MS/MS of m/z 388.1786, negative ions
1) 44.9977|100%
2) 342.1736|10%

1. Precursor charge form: [M+HCOO]-
2. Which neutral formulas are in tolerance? C10H26FN7O3S (+0.6 ppm), C18H22FN5O (-1.3 ppm), C15H28F3NO2S (+3.2 ppm), C20H26ClN3 (-3.3 ppm), C13H31ClN3O3P (+3.6 ppm); 18 CHNOPSFCl formulas within 5 ppm
3. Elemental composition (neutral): C18H22FN5O
4. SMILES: Cc1ccc(N2CCCC(NC(=O)NCc3cccc(F)c3)C2)nn1
5. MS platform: Orbitrap ID-X
6. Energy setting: NCE 20
